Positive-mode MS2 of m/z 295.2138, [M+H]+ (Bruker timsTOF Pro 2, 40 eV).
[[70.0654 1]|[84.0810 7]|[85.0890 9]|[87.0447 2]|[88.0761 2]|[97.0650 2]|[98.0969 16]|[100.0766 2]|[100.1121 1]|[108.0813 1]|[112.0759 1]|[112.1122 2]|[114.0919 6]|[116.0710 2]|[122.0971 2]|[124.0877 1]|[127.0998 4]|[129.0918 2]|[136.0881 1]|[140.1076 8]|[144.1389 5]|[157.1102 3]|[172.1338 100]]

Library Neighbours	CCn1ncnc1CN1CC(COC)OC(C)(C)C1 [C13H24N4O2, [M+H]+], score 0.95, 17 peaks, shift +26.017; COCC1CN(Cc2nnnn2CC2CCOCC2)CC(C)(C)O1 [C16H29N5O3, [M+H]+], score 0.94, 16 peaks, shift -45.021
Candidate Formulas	C12H27FN4O3 (-0.7 ppm), C13H31N2O3P (-2.4 ppm), C14H31ClN2O2 (-3.0 ppm), C15H26N4O2 (+3.2 ppm), C14H30O6 (+7.8 ppm); 10 CHNOPSFCl formulas within 10 ppm
Formula	C15H26N4O2
Fragments	172.1338 C9H18NO2+; 140.1076 C8H14NO+; 98.0969 C6H12N+; 85.0890 C5H11N+; 84.0810 C5H10N+
Smiles	COCC1CN(Cc2nnc(C3CC3)n2C)CC(C)(C)O1
